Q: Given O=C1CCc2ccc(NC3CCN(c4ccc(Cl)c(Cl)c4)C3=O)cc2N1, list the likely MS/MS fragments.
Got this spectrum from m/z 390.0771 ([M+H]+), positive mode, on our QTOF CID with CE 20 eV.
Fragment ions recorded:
pico 161.071 intens. 3 = C9H9N2O+
pico 162.079 intens. 25
pico 163.086 intens. 13 = C9H11N2O+
pico 173.988 intens. 21 = C7H6Cl2N+
pico 189.103 intens. 100 = C11H13N2O+
pico 227.998 intens. 2 = C10H8Cl2NO+
pico 229.098 intens. 8 = C13H13N2O2+
pico 348.067 intens. 3 = C17H16Cl2N3O+
pico 372.068 intens. 3 = C19H16Cl2N3O+
pico 390.077 intens. 68 = C19H18Cl2N3O2+
